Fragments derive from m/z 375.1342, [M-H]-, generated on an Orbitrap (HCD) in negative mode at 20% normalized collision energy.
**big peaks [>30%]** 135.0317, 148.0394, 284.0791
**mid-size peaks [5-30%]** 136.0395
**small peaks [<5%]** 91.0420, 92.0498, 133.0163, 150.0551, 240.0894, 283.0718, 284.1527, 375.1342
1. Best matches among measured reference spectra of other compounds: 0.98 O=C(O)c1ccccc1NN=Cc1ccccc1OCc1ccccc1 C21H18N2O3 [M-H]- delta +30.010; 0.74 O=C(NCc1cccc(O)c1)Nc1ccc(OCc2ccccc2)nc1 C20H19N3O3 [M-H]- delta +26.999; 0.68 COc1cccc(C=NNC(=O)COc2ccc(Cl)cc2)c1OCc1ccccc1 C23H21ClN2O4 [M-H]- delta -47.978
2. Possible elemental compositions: C13H30FN2O3PS2 (-1.3 ppm), C22H20N2O4 (-2.2 ppm), C18H16N8O2 (+4.9 ppm); 54 CHNOPSFCl formulas within 5 ppm
3. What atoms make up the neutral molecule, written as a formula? C22H20N2O4
4. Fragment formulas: 284.0791 C15H12N2O4-; 148.0394 C8H6NO2-; 135.0317 C7H5NO2-
5. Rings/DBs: 14
6. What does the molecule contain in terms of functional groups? carboxylic acid; methoxy; aniline nitrogen; benzene ring
7. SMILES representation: O=C(O)c1ccccc1NN=Cc1cccc(OC)c1OCc1ccccc1
